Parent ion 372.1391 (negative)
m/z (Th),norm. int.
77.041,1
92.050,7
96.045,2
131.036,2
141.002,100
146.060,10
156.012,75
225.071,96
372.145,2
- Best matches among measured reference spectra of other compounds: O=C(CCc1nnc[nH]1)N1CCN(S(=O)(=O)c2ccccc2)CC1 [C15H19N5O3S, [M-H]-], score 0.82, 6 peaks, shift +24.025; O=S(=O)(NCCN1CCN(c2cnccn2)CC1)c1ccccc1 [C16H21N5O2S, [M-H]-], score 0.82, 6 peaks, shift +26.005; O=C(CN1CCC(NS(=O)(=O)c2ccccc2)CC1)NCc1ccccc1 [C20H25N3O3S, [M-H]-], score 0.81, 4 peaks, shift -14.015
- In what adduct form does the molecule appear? [M-H]-
- How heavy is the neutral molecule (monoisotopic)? 373.1460
- Neutral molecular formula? C19H23N3O3S
- Assigned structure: O=C(CCN1CCN(S(=O)(=O)c2ccccc2)CC1)Nc1ccccc1
- Which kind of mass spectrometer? Bruker timsTOF Pro 2
- Collision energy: 40 eV
- Collision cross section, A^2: 182.5
